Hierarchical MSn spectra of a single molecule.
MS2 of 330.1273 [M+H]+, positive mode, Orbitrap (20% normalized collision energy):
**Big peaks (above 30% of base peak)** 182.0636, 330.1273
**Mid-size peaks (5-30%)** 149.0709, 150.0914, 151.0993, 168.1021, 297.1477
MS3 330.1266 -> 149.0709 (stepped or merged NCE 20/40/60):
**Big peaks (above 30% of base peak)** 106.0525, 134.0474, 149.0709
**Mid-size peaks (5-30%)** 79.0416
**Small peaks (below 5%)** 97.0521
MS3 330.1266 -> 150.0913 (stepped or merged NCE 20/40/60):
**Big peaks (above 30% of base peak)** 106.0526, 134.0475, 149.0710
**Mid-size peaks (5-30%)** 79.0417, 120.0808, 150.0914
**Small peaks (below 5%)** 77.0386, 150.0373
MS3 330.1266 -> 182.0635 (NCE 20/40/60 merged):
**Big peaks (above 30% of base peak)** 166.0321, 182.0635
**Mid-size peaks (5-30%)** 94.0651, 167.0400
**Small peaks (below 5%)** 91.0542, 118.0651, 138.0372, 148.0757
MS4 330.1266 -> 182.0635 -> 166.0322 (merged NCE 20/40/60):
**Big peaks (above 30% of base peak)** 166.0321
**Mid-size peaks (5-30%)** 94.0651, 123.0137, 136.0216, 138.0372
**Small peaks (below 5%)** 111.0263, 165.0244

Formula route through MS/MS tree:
C17H20N3O2S+ -(C9H11NOS)-> C8H9N2O+
C17H20N3O2S+ -(C8H8N2OS)-> C9H12NO+
C17H20N3O2S+ -(C8H8N2O)-> C9H12NOS+ -(CH4)-> C8H8NOS+
- Empirical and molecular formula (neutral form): C17H19N3O2S
- Elucidated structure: COc1ccc2nc(SCc3ncc(C)c(OC)c3C)[nH]c2c1
- Identified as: Ufiprazole
